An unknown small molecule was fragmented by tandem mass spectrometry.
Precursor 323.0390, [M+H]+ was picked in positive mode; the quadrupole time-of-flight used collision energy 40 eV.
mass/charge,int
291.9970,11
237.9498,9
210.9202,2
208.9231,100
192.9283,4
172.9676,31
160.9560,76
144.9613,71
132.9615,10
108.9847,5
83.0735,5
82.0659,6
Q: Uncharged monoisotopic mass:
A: 322.0310
Q: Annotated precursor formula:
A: C12H17Cl2N2O2S+
Q: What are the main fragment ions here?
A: 291.9970 C11H12Cl2NO2S+; 237.9498 C7H6Cl2NO2S+; 208.9231 C6H3Cl2O2S+; 144.9613 C6H3Cl2+; 82.0659 C5H8N+
Q: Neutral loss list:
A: CH5N (methylamine) to 291.9970
Q: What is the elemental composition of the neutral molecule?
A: C12H16Cl2N2O2S
Q: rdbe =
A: 5
Q: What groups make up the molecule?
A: secondary amine; sulfonamide; benzene ring; piperidine; aryl chloride
Q: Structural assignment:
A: CNC1CCCN(S(=O)(=O)c2c(Cl)cccc2Cl)C1
Q: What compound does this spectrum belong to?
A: 1-(2,6-dichlorobenzenesulfonyl)-N-methylpiperidin-3-amine
